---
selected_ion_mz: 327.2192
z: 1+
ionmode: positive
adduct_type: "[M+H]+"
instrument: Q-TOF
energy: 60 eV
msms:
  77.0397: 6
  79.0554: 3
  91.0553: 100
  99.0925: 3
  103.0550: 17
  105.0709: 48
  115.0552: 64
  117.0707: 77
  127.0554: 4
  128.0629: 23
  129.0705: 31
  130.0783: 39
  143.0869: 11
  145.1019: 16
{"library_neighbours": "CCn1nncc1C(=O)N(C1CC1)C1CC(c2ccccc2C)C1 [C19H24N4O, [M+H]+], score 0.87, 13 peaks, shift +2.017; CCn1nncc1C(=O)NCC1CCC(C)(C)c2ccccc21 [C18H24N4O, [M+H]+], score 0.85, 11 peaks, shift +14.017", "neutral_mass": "326.2107", "formula": "C19H26N4O", "fragments": "130.0783 C10H10+, 129.0705 C10H9+, 128.0629 C10H8+, 117.0707 C9H9+, 115.0552 C9H7+, 105.0709 C8H9+, 103.0550 C8H7+, 91.0553 C7H7+", "diagnostic_ions": "91.0553 = benzyl/tropylium; 77.0397 = phenyl", "groups": "tertiary amine; benzene ring; piperazine", "name": "rac-1-methyl-2-(3-methyl-1,2,4-oxadiazol-5-yl)-4-{[(1R,2S)-1-methyl-2-phenylcyclopropyl]methyl}piperazine", "smiles": "Cc1noc(C2CN(CC3(C)CC3c3ccccc3)CCN2C)n1"}
